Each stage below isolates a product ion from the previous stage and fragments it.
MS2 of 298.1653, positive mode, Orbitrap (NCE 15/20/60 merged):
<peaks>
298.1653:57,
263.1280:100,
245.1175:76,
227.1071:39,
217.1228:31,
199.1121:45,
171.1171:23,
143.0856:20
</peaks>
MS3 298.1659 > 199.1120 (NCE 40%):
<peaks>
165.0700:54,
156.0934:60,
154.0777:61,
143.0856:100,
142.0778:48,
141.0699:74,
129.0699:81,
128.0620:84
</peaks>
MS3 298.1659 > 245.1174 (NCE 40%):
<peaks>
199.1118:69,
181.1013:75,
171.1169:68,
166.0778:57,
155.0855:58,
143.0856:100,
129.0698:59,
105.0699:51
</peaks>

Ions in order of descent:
C15H24NO5+ -(CH9NO4)-> C14H15O+
C15H24NO5+ -(H7NO2)-> C15H17O3+
Determine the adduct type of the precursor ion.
[M+NH4]+
What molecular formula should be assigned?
C15H20O5
Classification:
Lipids and lipid-like molecules > Prenol lipids > Terpene lactones
Please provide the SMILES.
C=C1C(=O)OC2C1C(O)CC1(C)C(O)CCC(C=O)C21
